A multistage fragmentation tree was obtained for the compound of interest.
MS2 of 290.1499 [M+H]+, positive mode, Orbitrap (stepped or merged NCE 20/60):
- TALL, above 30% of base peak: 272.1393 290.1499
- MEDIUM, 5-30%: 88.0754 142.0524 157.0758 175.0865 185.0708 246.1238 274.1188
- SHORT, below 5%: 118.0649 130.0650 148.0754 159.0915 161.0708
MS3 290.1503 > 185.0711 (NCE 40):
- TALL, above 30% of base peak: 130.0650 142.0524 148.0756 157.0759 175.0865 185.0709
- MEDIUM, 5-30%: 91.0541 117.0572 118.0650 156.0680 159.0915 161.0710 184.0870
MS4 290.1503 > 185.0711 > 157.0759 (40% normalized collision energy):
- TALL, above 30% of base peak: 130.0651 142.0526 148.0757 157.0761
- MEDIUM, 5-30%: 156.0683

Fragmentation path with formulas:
C15H20N3O3+ -(C4H11NO2)-> C11H9N2O+ -(CO)-> C10H9N2+
Question: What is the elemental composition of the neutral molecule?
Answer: C15H19N3O3
Question: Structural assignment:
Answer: Cc1cc(C(C)O)c2nc(N3CCOCC3)cc(=O)n2c1
